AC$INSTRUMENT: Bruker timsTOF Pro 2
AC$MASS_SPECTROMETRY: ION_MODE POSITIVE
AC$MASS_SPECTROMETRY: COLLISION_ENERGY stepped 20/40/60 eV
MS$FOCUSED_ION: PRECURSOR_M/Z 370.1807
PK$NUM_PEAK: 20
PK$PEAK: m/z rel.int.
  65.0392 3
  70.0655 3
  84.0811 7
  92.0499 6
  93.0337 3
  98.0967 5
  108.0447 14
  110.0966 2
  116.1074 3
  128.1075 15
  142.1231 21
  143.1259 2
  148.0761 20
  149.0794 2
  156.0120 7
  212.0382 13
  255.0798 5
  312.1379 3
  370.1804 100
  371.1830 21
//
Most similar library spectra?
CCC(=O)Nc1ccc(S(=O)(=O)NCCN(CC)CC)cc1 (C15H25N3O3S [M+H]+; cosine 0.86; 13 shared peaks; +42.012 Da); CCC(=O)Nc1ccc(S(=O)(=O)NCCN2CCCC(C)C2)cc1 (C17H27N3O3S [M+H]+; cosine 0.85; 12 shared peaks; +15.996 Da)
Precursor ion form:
[M+H]+
Deduce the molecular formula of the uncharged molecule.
C17H27N3O4S
What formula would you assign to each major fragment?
148.0761 C9H10NO+; 142.1231 C8H16NO+; 128.1075 C7H14NO+
Putative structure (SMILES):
CCC(=O)Nc1ccc(S(=O)(=O)NCCN2CC(C)OC(C)C2)cc1
Which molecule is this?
N-(4-{[2-(2,6-dimethylmorpholin-4-yl)ethyl]sulfamoyl}phenyl)propanamide
